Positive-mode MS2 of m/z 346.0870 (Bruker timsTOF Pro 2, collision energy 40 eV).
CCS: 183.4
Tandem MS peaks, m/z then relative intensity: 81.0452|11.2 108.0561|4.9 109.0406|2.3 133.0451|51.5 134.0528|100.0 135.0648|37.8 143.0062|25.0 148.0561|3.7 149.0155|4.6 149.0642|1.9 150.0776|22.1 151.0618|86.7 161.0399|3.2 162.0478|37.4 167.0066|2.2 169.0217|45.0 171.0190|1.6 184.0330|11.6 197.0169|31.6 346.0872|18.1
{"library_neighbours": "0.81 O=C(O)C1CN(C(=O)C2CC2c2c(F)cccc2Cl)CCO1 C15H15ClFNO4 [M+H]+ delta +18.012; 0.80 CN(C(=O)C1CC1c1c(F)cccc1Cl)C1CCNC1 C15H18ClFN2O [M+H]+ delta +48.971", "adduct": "[M+H]+", "candidate_formulas": "C19H14F3NS (-0.5 ppm), C16H13ClFN5O (+1.3 ppm), C11H20ClNO9 (-8.5 ppm); 91 CHNOPSFCl formulas within 10 ppm", "formula": "C16H13ClFN5O", "rdbe": "12", "groups": "benzene ring, pyrimidine, aryl fluoride, aryl chloride", "smiles": "c1(C2CC2c2nc(-c3cc(NC)ncn3)no2)c(F)cccc1Cl", "name": "rac-6-{5-[(1R,2R)-2-(2-chloro-6-fluorophenyl)cyclopropyl]-1,2,4-oxadiazol-3-yl}-N-methylpyrimidin-4-amine"}
